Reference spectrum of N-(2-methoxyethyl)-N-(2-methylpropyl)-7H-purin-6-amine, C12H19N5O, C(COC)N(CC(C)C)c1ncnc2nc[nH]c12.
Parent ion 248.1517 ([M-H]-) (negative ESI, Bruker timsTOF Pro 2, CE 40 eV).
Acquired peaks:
117.0212	19	C5HN4-
118.0280	15
119.0355	5	C5H3N4-
132.0437	3
133.0386	16
134.0474	6	C5H4N5-
144.0316	20	C6H2N5-
146.0477	4	C6H4N5-
158.0470	100	C7H4N5-
160.0621	18	C7H6N5-
190.1099	26	C9H12N5-
216.1248	20	C11H14N5-
CCS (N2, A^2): 160.6
